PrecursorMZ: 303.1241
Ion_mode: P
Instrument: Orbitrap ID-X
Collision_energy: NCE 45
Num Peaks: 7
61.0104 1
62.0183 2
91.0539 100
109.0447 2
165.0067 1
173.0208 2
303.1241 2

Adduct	[M+H]+
Candidate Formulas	C18H14N4O (+0.2 ppm), C11H24Cl2N2O3 (+1.4 ppm), C11H20F2O7 (-2.9 ppm), C8H20FN4O5P (+4.3 ppm), C7H17ClF2N8O (-4.5 ppm); 22 CHNOPSFCl formulas within 5 ppm
Formula	C18H14N4O
Smiles	O=c1c2cnn(-c3ccccc3)c2ncn1Cc1ccccc1
